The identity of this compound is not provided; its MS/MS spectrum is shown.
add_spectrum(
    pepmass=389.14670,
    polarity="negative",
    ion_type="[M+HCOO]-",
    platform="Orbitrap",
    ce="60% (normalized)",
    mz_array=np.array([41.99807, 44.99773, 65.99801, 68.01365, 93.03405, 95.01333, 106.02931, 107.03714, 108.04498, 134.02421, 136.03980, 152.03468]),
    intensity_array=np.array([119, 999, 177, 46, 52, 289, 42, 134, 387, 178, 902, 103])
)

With [M+HCOO]- as the ion type, we get M = 389.14670 - 44.9982 = 344.1485.
We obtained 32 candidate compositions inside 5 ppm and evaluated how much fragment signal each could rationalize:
C17H20N4O4 +0.1 ppm, 100%
C10H20N10O2S -1.9 ppm, 100%
C12H21ClN8O2 +2.6 ppm, 100%
C18H16N8 -3.8 ppm, 100%
Both C17H20N4O4 and C18H16N8 account for the product ions equally. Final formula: C17H20N4O4 (+0.1 ppm, RDBE 10).
Subformula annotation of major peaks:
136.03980 C7H6NO2-, loss of C11H15N3O4
134.02421 C7H4NO2-, loss of C11H17N3O4
108.04498 C6H6NO-, loss of C12H15N3O5
65.99801 C3NO-, loss of C15H21N3O5
44.99773 CHO2-, loss of C17H20N4O4
Cleavage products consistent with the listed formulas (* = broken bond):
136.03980 *Nc1ccc2c(c1)OCO2
134.02421 *Nc1ccc2c(c1)OCO2
Answer: C17H20N4O4, Cc1noc(C2(NC(=O)Nc3ccc4c(c3)OCO4)CCCCC2)n1
Be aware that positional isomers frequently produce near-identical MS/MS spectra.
